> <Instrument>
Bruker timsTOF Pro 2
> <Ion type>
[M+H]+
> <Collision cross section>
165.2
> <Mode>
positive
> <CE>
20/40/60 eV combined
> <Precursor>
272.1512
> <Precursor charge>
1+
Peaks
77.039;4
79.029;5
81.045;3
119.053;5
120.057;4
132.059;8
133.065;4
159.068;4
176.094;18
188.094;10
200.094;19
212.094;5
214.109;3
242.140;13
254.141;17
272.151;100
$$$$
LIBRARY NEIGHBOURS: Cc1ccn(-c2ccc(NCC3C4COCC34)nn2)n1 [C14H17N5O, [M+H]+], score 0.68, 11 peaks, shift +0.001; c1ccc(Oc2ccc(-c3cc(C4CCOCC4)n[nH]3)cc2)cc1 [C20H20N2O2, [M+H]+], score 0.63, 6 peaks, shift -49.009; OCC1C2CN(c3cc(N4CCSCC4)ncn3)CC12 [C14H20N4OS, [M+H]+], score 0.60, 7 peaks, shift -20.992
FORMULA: C14H17N5O
PRECURSOR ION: C14H18N5O+
NEUTRAL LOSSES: H2O (water) to 254.141, CH2O (formaldehyde) to 242.140
SMILES: C1N(c2ccc(-n3ccc(C)n3)nn2)CC2CC12CO
